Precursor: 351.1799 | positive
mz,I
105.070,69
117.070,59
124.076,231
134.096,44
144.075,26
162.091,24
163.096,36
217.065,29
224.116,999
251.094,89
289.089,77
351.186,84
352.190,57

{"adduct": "[M+Na]+", "formula": "C18H24N4O2", "fragments": "251.094 C14H11N4O+; 224.116 C12H15N3Na+; 105.070 C8H9+", "groups": "urea; benzene ring; pyrazole", "smiles": "Cc1cc(NC(=O)NCC2CCCO2)nn1-c1cc(C)cc(C)c1", "name": "3-[1-(3,5-dimethylphenyl)-5-methyl-1H-pyrazol-3-yl]-1-[(oxolan-2-yl)methyl]urea", "instrument": "Bruker timsTOF Pro 2", "collision_energy": "40 eV", "ccs": "194.5"}
